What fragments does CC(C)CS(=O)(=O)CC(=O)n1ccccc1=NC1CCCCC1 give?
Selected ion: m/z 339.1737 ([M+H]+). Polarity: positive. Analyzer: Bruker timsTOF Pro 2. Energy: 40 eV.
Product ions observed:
**30-100%** 94.053 [C5H6N2+] / 95.060 [C5H7N2+]
**5-30%** 78.034 [C5H4N+] / 119.060 [C7H7N2+] / 135.056 [C7H7N2O+] / 136.063 [C7H8N2O+] / 177.139 [C11H17N2+] / 257.095 [C11H17N2O3S+]
**0-5%** 83.085 [C6H11+] / 96.044 / 107.060 [C6H7N2+] / 121.040 [C6H5N2O+]
